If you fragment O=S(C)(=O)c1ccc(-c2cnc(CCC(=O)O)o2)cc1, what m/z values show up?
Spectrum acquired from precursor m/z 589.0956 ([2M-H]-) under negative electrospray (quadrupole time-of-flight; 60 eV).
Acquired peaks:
# Large
222.024
# Medium
143.037, 155.017, 180.013
# Small
208.044, 294.045
